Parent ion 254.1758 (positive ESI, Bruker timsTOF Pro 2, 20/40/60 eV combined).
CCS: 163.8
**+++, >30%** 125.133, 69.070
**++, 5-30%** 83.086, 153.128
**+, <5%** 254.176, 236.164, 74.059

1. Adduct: [M+H]+
2. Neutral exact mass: 253.1678
3. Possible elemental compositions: C14H23NO3 (+2.9 ppm), C9H24ClN5O (+6.3 ppm), C8H24N5O2P (+7.0 ppm), C7H20FN7O2 (+9.0 ppm); 8 CHNOPSFCl formulas within 10 ppm
4. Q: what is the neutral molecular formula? C14H23NO3
5. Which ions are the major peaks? 236.164 C14H22NO2+, 153.128 C10H17O+, 125.133 C9H17+, 83.086 C6H11+, 69.070 C5H9+
6. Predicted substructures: lactone; amide
7. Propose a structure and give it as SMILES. CC1CC(C(=O)NC2CCOC2=O)CC(C)(C)C1
8. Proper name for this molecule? 3,3,5-trimethyl-N-[(3S)-2-oxooxolan-3-yl]cyclohexane-1-carboxamide
